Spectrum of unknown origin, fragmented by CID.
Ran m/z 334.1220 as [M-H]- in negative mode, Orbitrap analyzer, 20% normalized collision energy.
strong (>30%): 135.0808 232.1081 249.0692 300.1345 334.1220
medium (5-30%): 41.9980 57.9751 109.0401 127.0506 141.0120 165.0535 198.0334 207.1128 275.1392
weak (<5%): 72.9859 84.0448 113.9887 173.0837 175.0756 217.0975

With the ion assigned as [M-H]-, the free molecule has mass 334.1220 + 1.0073 = 335.1293.
Entry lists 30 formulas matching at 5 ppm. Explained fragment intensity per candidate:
C10H22N7O2PS -0.2 ppm, 71%
C9H18FN9O2S +1.4 ppm, 71%
C16H21N3O3S -3.2 ppm, 100%
C8H23ClFN7O2S -4.1 ppm, 82%
The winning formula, C16H21N3O3S, shows a -3.2 ppm deviation and RDBE 8.
The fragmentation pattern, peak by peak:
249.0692 C12H13N2O2S-, loss of C4H7NO
198.0334 C7H8N3O2S-, loss of C9H12O
141.0120 C5H5N2OS-, loss of C11H15NO2
135.0808 C9H11O-, loss of C7H9N3O2S
57.9751 CNS-, loss of C15H20N2O3
These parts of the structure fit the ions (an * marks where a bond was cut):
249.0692 *C(=S)NNC(=O)COc1ccc(C(C)C)cc1
198.0334 *CC(=O)NNC(=S)NC(=O)C1CC1
141.0120 *NC(=S)NC(=O)C1CC1
135.0808 *Oc1ccc(C(C)C)cc1
All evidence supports C16H21N3O3S with the connectivity CC(C)c1ccc(OCC(=O)NNC(=S)NC(=O)C2CC2)cc1.
